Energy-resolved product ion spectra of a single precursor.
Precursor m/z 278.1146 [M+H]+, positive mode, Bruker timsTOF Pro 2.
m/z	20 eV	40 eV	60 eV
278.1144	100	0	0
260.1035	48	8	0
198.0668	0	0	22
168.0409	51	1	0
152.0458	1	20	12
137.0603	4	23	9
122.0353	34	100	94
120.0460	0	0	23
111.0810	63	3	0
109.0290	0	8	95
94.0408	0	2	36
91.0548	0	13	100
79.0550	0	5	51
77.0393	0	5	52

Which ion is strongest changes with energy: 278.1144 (C13H16N3O4+) at the low end, 91.0548 (C7H7+) at the high end.
FRAGMENTS: 260.1035 C13H14N3O3+; 198.0668 C11H8N3O+; 168.0409 C6H6N3O3+; 152.0458 C6H6N3O2+; 137.0603 C8H9O2+; 122.0353 C5H4N3O+; 120.0460 C7H6NO+; 111.0810 C7H11O+
FORMULA: C13H15N3O4
SMILES: CC(C)c1ccoc1C(=O)Nc1ccn(CC(=O)O)n1
NAME: 2-{3-[3-(propan-2-yl)furan-2-amido]-1H-pyrazol-1-yl}acetic acid
